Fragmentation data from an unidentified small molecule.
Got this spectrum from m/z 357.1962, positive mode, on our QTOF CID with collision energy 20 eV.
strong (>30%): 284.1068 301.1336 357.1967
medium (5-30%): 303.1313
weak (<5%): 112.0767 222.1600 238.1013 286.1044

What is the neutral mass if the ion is [M+H]+? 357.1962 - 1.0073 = 356.1889 Da.
Searched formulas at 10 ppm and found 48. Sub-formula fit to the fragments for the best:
C14H22F2N8O +1.3 ppm, 93%
C16H28N4O3S +2.0 ppm, 93%
C18H29ClN2O3 +6.3 ppm, 93%
The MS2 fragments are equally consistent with C16H28N4O3S and with C14H22F2N8O; C16H28N4O3S is the formula (+2.0 ppm, RDBE 5).
Peak-by-peak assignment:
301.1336 C12H21N4O3S+, loss of butene (C4H8)
284.1068 C12H18N3O3S+, loss of C4H11N
238.1013 C11H16N3OS+, loss of C5H13NO2
Confirmed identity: N-tert-butyl-3,5-dimethyl-1-[2-oxo-2-(piperidin-1-yl)ethyl]-1H-pyrazole-4-sulfonamide, C16H28N4O3S, CC(C)(C)NS(=O)(=O)c1c(C)nn(CC(=O)N2CCCCC2)c1C
